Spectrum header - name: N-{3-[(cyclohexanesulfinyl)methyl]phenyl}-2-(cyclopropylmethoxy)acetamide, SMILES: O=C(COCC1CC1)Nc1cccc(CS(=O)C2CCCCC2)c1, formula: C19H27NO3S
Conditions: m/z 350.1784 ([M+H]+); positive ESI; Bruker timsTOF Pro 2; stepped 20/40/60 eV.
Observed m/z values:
# Ion m/z | Abundance
91.0543 | 12
106.0657 | 13
108.0811 | 19
138.0378 | 16
162.0556 | 16
164.0713 | 100
196.0433 | 25
214.0539 | 12
218.1181 | 33
268.1005 | 29
350.1786 | 12
